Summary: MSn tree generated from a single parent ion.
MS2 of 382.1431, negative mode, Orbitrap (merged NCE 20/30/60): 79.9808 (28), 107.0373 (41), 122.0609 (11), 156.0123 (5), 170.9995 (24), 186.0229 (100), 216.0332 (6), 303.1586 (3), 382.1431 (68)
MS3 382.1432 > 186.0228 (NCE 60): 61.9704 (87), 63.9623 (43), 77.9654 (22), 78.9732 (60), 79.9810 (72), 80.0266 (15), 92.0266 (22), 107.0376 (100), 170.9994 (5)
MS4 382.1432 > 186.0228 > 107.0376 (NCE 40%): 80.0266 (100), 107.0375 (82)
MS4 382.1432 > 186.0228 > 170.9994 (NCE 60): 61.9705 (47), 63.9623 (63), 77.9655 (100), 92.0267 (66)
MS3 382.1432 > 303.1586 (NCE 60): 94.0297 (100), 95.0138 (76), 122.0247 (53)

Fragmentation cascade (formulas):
C17H24N3O5S- -(C10H16N2O2)-> C7H8NO3S- -(CH3O2S)-> C6H5NO-
C17H24N3O5S- -(C10H16N2O2)-> C7H8NO3S- -(CH3)-> C6H5NO3S-
1. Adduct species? [M-H]-
2. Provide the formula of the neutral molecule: C17H25N3O5S
3. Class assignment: Benzene and substituted derivatives / Benzenesulfonamides
4. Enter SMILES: C=CCN1CCCC1CNC(=O)c1cc(S(N)(=O)=O)cc(OC)c1OC
5. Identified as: Veralipride
